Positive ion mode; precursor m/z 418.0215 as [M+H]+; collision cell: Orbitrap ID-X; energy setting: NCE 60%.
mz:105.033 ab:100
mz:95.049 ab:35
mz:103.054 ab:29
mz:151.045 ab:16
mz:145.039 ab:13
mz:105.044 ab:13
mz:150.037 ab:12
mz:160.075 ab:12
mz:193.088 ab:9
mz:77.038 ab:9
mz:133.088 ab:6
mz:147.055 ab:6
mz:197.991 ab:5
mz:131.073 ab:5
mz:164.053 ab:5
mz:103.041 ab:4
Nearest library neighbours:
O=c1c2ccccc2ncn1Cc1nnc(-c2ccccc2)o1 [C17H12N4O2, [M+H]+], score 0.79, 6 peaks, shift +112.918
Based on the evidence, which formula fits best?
C18H16BrN3O2S
Annotate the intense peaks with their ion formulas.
197.991 C8H9BrN+, 160.075 C10H10NO+, 133.088 C9H11N+, 131.073 C9H9N+, 103.054 C8H7+, 77.038 C6H5+
Which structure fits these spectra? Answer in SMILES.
Cc1cc(Br)cc(C)c1NC(=O)Cn1nc(-c2ccccc2)oc1=S
